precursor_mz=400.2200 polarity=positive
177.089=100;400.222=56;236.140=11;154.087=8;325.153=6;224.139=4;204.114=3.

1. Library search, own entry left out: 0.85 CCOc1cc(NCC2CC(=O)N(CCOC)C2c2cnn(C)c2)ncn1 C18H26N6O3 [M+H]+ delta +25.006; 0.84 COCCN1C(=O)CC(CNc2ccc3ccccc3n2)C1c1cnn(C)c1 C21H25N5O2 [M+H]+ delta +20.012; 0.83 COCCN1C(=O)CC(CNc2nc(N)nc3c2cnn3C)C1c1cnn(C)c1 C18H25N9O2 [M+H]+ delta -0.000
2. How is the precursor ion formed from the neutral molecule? [M+H]+
3. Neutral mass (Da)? 399.2131
4. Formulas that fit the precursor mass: C18H25N9O2 (-1.0 ppm), C17H29N5O6 (+2.4 ppm), C14H33N5O6S (-6.1 ppm), C17H32ClF2N3O3 (+6.8 ppm); 60 CHNOPSFCl formulas within 10 ppm
5. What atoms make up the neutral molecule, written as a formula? C18H25N9O2
6. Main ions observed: 325.153 C15H17N8O+, 236.140 C12H18N3O2+, 224.139 C11H18N3O2+, 177.089 C7H9N6+, 154.087 C8H12NO2+
7. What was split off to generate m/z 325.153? C3H9NO
8. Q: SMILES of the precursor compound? COCCN1C(=O)CC(CNc2nc(N)c3cnn(C)c3n2)C1c1cnn(C)c1
9. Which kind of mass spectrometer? Bruker timsTOF Pro 2
10. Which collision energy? 20 eV
11. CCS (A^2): 194.1
